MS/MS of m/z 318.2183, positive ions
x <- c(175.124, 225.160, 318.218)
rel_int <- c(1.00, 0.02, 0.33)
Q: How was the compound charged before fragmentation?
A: [M+H]+
Q: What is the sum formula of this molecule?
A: C18H27N3O2
Q: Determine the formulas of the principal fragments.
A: 175.124 C11H15N2+
Q: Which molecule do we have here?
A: 2,6-dimethyl-4-{1-[(pyridin-3-yl)methyl]piperidine-2-carbonyl}morpholine
Q: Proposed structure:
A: CC1CN(C(=O)C2CCCCN2Cc2cccnc2)CC(C)O1
Q: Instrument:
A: Bruker timsTOF Pro 2
Q: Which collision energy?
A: 20 eV
Q: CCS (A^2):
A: 179.5
